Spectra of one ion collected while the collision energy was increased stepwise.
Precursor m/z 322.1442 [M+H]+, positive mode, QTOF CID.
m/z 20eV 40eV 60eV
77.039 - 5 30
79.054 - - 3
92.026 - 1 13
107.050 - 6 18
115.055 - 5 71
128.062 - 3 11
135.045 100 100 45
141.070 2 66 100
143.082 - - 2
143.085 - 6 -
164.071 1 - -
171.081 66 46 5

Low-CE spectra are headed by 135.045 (C8H7O2+); high-CE spectra are headed by 141.070 (C11H9+).
Question: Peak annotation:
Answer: 171.081 C12H11O+; 141.070 C11H9+; 135.045 C8H7O2+; 128.062 C10H8+; 115.055 C9H7+; 107.050 C7H7O+; 92.026 C6H4O+; 77.039 C6H5+
Question: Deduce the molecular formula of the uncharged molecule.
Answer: C20H19NO3
Question: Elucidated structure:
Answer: COc1ccc(C(=O)NCc2c(OC)ccc3ccccc23)cc1
Question: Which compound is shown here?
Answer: 4-methoxy-N-[(2-methoxynaphthalen-1-yl)methyl]benzamide
